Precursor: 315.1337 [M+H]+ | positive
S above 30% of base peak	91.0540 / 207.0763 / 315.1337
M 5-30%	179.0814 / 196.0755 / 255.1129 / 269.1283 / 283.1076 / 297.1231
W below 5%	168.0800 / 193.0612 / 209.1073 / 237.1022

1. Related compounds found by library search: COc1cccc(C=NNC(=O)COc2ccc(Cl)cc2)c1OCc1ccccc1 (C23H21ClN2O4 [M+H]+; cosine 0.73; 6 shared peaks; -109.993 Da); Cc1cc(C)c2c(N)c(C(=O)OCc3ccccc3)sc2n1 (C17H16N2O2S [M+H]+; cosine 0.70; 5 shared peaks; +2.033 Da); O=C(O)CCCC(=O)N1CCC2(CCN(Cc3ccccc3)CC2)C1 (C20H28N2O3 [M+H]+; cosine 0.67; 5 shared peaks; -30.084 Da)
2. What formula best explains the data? C17H18N2O4
3. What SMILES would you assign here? n1(Cc2ccccc2)c(C=C(CC(=O)O)C(=O)OC)cnc1C
4. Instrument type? Orbitrap ID-X
5. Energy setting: NCE 20
